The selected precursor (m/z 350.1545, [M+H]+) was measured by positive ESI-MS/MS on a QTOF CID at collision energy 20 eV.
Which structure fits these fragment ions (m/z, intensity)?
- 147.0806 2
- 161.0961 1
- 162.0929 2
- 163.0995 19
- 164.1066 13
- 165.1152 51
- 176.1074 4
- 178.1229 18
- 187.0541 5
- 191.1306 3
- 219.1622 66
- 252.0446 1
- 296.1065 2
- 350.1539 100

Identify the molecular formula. C17H23N3O3S
Structure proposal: O=S(=O)(Nc1cccc(C(C)(C)C)c1O)c1cnn(C2CCC2)c1
